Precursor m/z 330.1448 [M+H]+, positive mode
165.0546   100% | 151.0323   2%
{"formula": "C17H19N3O4", "fragments": "165.0546 C9H9O3+", "smiles": "COc1ccc(C(=O)N2CCC(Oc3ncccn3)C2)c(OC)c1", "instrument": "Orbitrap ID-X", "collision_energy": "NCE 30"}
